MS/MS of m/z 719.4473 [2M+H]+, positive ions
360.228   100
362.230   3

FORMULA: C20H29N3O3
FRAGMENTS: 360.228 C20H30N3O3+
INSTRUMENT: Bruker timsTOF Pro 2
COLLISION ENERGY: 20 eV
CCS: 275.1
